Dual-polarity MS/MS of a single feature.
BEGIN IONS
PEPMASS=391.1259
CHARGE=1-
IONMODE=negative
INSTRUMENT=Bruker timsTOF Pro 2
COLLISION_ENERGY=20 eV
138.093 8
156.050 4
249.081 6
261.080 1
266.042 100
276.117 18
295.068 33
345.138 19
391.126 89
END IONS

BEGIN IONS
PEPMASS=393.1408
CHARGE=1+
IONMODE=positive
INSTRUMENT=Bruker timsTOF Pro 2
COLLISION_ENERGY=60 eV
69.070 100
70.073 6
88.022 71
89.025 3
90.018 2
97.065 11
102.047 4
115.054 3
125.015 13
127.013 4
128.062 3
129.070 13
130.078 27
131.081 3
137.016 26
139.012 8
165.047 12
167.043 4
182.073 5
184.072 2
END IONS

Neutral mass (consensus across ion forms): 392.1332 from 391.1259 as [M-H]-, 392.1335 from 393.1408 as [M+H]+
formula	C20H25ClN2O2S
fragments	from the [M+H]+ precursor, 137.016 C8H6Cl+; 130.078 C10H10+; 129.070 C10H9+; 88.022 C3H6NS+; 69.070 C5H9+
smiles	O=C(NCC1(c2ccc(Cl)cc2)CC1)C1CSCN1C(=O)C1CCCC1
